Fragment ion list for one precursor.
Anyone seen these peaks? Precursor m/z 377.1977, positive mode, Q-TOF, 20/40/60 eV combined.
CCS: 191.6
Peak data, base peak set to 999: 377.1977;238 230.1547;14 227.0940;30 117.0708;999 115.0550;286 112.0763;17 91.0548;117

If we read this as [M+H]+, the neutral should be 377.1977 - 1.0073 = 376.1904 Da.
10 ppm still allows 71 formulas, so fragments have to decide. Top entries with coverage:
C15H24N10S -0.5 ppm, 100%
C17H27F3N4S -1.1 ppm, 100%
C22H24N4O2 +1.3 ppm, 100%
C17H25ClN8 +3.6 ppm, 100%
Equal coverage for C22H24N4O2 and C15H24N10S in the MS/MS; the formula we report is C22H24N4O2 (+1.3 ppm, RDBE 13).
Interpretation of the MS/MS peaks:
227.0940 C12H11N4O+, loss of C10H14O
117.0708 C9H9+, loss of C13H16N4O2
115.0550 C9H7+, loss of C13H18N4O2
91.0548 C7H7+, loss of C15H18N4O2; benzyl/tropylium
Substructure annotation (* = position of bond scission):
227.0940 *N1CCC(*)(c2nc(-c3ccccn3)no2)CC1
117.0708 *CC=Cc1ccccc1
115.0550 *CC=Cc1ccccc1
The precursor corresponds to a C22H24N4O2 species with structure COC1(c2nc(-c3ccccn3)no2)CCN(CC=Cc2ccccc2)CC1.
